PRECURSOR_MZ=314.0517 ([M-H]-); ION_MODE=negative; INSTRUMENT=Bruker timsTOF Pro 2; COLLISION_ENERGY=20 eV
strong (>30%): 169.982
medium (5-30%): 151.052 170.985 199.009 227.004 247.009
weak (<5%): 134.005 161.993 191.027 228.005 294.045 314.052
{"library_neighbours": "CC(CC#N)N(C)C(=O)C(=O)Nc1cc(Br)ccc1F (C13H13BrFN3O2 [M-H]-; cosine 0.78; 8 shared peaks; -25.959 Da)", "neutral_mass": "315.0586", "formula": "C13H12ClF2N3O2", "fragments": "294.045 C13H10ClFN3O2-; 247.009 C9H6ClF2N2O2-; 227.004 C9H5ClFN2O2-; 169.982 C7H2ClFNO-; 151.052 C7H7N2O2-", "neutral_losses": "FH (hydrogen fluoride) to 294.045", "groups": "amide; nitrile; benzene ring; aryl fluoride; aryl chloride", "smiles": "CC(CC#N)N(C)C(=O)C(=O)Nc1c(F)cc(Cl)cc1F"}
